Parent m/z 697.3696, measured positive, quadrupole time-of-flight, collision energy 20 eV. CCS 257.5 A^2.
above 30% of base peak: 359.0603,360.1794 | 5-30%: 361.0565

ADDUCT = [2M+Na]+
FORMULA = C19H23N5O
FRAGMENTS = 360.1794 C19H23N5NaO+
